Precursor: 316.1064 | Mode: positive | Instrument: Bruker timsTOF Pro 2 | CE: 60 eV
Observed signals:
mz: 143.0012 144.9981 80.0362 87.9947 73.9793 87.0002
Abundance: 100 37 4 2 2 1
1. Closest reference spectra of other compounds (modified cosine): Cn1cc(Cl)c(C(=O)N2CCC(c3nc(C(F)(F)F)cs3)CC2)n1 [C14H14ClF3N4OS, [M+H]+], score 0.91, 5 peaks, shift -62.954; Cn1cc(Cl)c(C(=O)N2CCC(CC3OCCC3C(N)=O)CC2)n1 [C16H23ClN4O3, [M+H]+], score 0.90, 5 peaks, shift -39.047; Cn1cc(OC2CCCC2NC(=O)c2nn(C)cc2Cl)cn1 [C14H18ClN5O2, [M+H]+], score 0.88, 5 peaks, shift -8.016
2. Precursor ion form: [M+H]+
3. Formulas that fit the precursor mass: C8H15F2N5O6 (+0.3 ppm), C13H18ClN3O4 (+1.7 ppm), C15H9N9 (+3.3 ppm), C11H23ClNO5P (-3.5 ppm); 49 CHNOPSFCl formulas within 10 ppm
4. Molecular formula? C13H18ClN3O4
5. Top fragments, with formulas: 143.0012 C5H4ClN2O+
6. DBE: 6
7. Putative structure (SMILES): Cn1cc(Cl)c(C(=O)N(CCC(=O)O)C2CCOCC2)n1
8. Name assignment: 3-[1-(4-chloro-1-methyl-1H-pyrazol-3-yl)-N-(oxan-4-yl)formamido]propanoic acid
